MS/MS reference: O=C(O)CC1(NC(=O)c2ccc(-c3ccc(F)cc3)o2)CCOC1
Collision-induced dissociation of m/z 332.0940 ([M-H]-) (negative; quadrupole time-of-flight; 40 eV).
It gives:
81.0335(11) C5H5O-
83.0478(5)
97.0293(34) C5H5O2-
109.0278(5) C6H5O2-
127.0393(8) C6H7O3-
141.0345(8) C10H5O-
161.0400(100)
161.0469(20)
204.0473(30) C11H7FNO2-
217.0650(3)
332.0910(5) C17H15FNO5-
CCS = 179.0
